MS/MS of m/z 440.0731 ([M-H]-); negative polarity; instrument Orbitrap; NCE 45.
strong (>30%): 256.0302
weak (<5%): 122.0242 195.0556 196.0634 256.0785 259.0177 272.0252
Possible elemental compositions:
C17H19ClF3NO7 (+0.4 ppm), C23H18Cl2FN3O (-1.6 ppm), C15H15F4N3O8 (+1.9 ppm), C13H15N9O7S (-2.6 ppm), C21H19N3O4S2 (-3.0 ppm); 143 CHNOPSFCl formulas within 5 ppm
Which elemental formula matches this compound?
C21H19N3O4S2
Determine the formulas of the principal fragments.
256.0302 C13H8N2O2S-
Inferred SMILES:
c12ccccc1S(=O)(=O)N=C2Nc1ccc(S(=O)(=O)Nc2cc(C)ccc2C)cc1
Chemical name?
N-(2,5-dimethylphenyl)-4-[(1,1-dioxido-1,2-benzisothiazol-3-yl)amino]benzenesulfonamide
